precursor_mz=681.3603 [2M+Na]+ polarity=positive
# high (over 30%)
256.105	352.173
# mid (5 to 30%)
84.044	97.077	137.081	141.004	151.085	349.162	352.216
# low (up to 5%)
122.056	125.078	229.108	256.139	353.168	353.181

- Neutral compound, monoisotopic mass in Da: 329.1852
- Top-ranked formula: C17H23N5O2
- Report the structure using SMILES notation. c1(C)cc(C)nn1CCC(=O)N1CCCC1c1noc(C2CC2)n1
- Which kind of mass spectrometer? Bruker timsTOF Pro 2
- Energy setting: 60 eV
- CCS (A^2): 249.4
